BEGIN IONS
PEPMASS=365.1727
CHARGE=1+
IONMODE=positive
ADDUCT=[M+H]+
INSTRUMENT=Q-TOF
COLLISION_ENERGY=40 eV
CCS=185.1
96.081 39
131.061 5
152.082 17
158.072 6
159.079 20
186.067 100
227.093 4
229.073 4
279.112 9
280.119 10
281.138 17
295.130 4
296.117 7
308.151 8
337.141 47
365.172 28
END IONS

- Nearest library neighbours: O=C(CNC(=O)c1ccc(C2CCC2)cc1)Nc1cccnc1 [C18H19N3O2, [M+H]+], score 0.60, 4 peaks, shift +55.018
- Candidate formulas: C19H20N6O2 (+1.8 ppm), C15H25FN2O7 (+2.3 ppm), C21H29ClOS (+7.3 ppm), C12H25FN8S2 (+7.3 ppm), C19H25FN2O2S (+9.2 ppm); 75 CHNOPSFCl formulas within 10 ppm
- State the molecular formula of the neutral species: C19H20N6O2
- Formula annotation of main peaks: 337.141 C17H17N6O2+, 279.112 C17H15N2O2+, 227.093 C12H11N4O+, 186.067 C10H8N3O+, 158.072 C9H8N3+, 152.082 C7H10N3O+, 131.061 C8H7N2+, 96.081 C6H10N+
- Inferred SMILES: Cc1nnc(C23CCC2CCN3C(=O)Cc2ccc(-n3cnnc3)cc2)o1
